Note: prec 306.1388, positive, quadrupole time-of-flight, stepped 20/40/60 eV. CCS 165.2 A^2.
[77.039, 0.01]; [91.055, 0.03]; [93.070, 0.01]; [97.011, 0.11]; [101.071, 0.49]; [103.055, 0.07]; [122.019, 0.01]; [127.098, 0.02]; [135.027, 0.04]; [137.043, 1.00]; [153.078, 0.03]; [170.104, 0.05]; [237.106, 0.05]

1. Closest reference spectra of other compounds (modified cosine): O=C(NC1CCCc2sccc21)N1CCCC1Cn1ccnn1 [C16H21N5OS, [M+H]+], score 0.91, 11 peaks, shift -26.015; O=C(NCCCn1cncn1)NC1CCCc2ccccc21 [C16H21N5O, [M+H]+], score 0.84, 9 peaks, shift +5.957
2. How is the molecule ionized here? [M+H]+
3. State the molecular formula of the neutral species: C14H19N5OS
4. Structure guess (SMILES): CC(Cn1cncn1)NC(=O)NC1CCCc2sccc21
